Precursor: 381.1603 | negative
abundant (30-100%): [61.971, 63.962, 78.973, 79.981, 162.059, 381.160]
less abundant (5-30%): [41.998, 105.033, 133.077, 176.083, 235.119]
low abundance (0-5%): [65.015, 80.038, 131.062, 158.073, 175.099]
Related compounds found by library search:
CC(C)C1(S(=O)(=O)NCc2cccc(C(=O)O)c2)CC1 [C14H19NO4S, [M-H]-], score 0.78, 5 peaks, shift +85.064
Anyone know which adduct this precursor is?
[M-H]-
Molecular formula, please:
C17H26N4O4S
Fragment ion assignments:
162.059 C6H12NO2S-, 79.981 H2NO2S-, 78.973 HNO2S-
Structural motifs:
amide, sulfonamide, pyrazole
Inferred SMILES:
CC(=O)NCC1CCn2ncc(C(=O)NS(=O)(=O)C3CCCCC3)c2C1
Instrument:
Orbitrap ID-X, MSn scans merged into one pseudo-MS2
Collision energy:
merged NCE 20/40/45/60
